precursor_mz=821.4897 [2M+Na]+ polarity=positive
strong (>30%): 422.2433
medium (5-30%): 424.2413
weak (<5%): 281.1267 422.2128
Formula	C23H33N3O3
Smiles	COCC1(C2CC2)CN(C(=O)NC2CCN(C(=O)CCc3ccccc3)CC2)C1
Instrument	Bruker timsTOF Pro 2
Collision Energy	60 eV
Ccs	285.0
